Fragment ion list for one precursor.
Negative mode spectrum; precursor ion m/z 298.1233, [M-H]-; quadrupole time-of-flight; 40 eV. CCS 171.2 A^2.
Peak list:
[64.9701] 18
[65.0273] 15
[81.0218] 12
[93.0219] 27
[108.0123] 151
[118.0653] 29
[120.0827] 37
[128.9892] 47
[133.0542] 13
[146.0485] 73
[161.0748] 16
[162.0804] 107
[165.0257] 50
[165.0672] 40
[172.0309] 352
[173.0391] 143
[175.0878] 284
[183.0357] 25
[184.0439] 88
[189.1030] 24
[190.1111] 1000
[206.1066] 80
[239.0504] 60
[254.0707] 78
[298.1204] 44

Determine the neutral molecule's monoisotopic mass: 299.1304. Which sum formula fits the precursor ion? C13H20N3O3S-. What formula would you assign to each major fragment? 254.0707 C11H14N2O3S-, 239.0504 C10H11N2O3S-, 190.1111 C11H14N2O-, 175.0878 C10H11N2O-, 173.0391 C6H9N2O2S-, 172.0309 C6H8N2O2S-, 162.0804 C9H10N2O-, 108.0123 C2H6NO2S-. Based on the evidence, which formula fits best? C13H21N3O3S. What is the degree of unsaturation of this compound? 5. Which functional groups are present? amide; sulfonamide. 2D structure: C=C(C)CN(CC)C(=O)c1cc(S(=O)(=O)N(C)C)c[nH]1.
